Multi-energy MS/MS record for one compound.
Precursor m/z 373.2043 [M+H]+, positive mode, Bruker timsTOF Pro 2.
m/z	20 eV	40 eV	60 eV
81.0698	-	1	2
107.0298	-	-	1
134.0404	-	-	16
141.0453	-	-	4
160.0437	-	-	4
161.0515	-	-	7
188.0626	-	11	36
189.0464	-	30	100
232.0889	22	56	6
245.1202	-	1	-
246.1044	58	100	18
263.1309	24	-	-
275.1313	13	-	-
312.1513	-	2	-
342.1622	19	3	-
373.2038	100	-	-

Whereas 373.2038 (C20H26FN4O2+) is the most intense fragment under gentle conditions, 189.0464 (C10H6FN2O+) prevails under harsh ones.
1. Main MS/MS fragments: 342.1622 C19H21FN3O2+; 275.1313 C14H16FN4O+; 263.1309 C13H16FN4O+; 246.1044 C13H13FN3O+; 232.0889 C12H11FN3O+; 189.0464 C10H6FN2O+; 188.0626 C10H7FN3+
2. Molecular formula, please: C20H25FN4O2
3. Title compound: 10-[1-(4-fluorophenyl)-1H-pyrazole-3-carbonyl]-7-methyl-3-oxa-7,10-diazaspiro[5.6]dodecane
4. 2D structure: CN1CCN(C(=O)c2ccn(-c3ccc(F)cc3)n2)CCC12CCOCC2
